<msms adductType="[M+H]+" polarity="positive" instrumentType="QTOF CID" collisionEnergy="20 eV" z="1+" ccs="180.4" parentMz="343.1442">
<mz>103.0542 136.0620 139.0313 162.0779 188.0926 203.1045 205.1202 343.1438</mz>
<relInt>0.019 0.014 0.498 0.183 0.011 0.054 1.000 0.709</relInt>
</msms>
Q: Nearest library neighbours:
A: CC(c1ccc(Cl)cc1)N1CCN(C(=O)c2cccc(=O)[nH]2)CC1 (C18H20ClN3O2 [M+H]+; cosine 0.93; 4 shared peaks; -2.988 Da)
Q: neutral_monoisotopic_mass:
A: 342.1360
Q: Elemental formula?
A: C17H19ClN6
Q: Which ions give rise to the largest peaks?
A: 205.1202 C9H13N6+; 162.0779 C7H8N5+; 139.0313 C8H8Cl+
Q: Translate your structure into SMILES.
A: CC(c1ccccc1Cl)N1CCN(c2ncnc3nc[nH]c23)CC1
